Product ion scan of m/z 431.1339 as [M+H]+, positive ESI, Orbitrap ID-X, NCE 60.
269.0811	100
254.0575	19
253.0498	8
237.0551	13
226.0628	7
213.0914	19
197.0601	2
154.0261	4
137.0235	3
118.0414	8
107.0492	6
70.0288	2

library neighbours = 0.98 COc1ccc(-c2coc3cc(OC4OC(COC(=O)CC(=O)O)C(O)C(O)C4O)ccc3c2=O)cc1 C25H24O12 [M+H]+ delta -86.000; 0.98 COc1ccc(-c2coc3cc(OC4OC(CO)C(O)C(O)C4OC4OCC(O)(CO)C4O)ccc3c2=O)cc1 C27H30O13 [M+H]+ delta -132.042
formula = C22H22O9
neutral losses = C6H10O5 (an anhydrohexose) to 269.0811
class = Phenylpropanoids and polyketides > Isoflavonoids > Isoflavonoid O-glycosides
np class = Shikimates and Phenylpropanoids; Isoflavonoids; Isoflavones
groups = alcohol; methoxy; glycoside; benzene ring
smiles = COc1ccc(-c2coc3cc(OC4OC(CO)C(O)C(O)C4O)ccc3c2=O)cc1
name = Ononin
